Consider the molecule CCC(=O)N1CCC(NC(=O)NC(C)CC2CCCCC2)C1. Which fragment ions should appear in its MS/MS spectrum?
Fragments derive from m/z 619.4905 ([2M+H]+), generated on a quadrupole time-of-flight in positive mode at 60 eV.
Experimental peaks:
      Mass  Rel. Int. Annotation
--------------------------------
   70.0653          5     C4H8N+
   87.0919         24   C4H11N2+
  143.1182        100  C7H15N2O+
  169.0969          4 C8H13N2O2+
  206.1178         12
  310.2481          3 C17H32N3O2+
Ion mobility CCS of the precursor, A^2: 253.5
